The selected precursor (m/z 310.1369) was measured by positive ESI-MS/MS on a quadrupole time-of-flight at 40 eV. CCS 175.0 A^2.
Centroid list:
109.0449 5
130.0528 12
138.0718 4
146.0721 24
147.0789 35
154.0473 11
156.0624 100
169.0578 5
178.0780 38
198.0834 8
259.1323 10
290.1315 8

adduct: [M+H]+
neutral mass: 309.1289
formula: C15H17F2N3O2
smiles: FC(F)c1cccc(NCc2noc(C3CCOCC3)n2)c1
